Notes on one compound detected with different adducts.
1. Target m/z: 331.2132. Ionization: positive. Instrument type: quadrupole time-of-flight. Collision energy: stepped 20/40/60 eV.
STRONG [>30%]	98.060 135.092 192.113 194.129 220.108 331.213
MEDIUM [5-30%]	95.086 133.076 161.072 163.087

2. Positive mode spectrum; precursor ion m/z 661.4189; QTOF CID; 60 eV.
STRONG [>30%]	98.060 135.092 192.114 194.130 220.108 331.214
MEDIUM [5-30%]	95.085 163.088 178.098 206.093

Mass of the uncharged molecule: 330.2059 from 331.2132 as [M+H]+, 330.2058 from 661.4189 as [2M+H]+.
1. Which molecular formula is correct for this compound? C18H26N4O2
2. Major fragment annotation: from the [M+H]+ precursor, 220.108 C11H14N3O2+, 194.129 C10H16N3O+, 192.113 C10H14N3O+, 135.092 C8H11N2+, 98.060 C5H8NO+
3. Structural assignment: Cc1c(C2C(C(=O)NCC3=CCCCC3)CC(=O)N2C)cnn1C
